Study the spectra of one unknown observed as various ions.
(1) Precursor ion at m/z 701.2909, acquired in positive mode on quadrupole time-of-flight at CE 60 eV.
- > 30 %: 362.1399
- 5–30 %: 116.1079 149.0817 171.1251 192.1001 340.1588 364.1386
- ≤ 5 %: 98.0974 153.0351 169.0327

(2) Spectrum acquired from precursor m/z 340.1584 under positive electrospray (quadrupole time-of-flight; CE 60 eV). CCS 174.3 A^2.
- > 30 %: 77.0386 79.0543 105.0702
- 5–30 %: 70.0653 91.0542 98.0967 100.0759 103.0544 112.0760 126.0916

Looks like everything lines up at 339.1508 from 701.2909 as [2M+Na]+, 339.1511 from 340.1584 as [M+H]+ neutral.
{"formula": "C17H25NO4S", "fragments": "from the [2M+Na]+ precursor, 362.1399 C17H25NNaO4S+, 192.1001 C9H15NNaO2+, 171.1251 C9H17NO2+, 169.0327 C8H9O2S+, 116.1079 C6H14NO+", "smiles": "O1C(C)CN(C(=O)C(C)S(=O)(=O)c2ccc(C)cc2C)CC1C"}
